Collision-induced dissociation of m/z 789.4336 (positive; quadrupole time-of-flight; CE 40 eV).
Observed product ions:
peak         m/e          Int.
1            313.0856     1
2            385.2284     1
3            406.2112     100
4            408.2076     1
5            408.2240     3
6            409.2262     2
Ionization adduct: [2M+Na]+
Best-fit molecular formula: C22H29N3O3
Label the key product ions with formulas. 406.2112 C22H29N3NaO3+
Which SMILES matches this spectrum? C1C(C)C(C(=O)N2CCOCC2)CN1C(=O)CCc1c[nH]c2ccc(C)cc12
Identify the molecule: rac-3-(5-methyl-1H-indol-3-yl)-1-[(3R,4R)-3-methyl-4-(morpholine-4-carbonyl)pyrrolidin-1-yl]propan-1-one
